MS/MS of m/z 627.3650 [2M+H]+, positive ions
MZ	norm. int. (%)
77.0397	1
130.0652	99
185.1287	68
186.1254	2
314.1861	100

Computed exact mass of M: 313.1790
Neutral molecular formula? C18H23N3O2
Elucidated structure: O=C(O)C1(CN2CCN(Cc3cc4ccccc4[nH]3)CC2)CC1
Compound: 1-({4-[(1H-indol-2-yl)methyl]piperazin-1-yl}methyl)cyclopropane-1-carboxylic acid
Instrument: Bruker timsTOF Pro 2
Energy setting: 20/40/60 eV combined
CCS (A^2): 281.1
